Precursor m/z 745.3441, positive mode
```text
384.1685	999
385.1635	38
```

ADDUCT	[2M+Na]+
FORMULA	C22H23N3O2
FRAGMENTS	384.1685 C22H23N3NaO2+
INSTRUMENT	Bruker timsTOF Pro 2
COLLISION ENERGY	20 eV
CCS	274.3
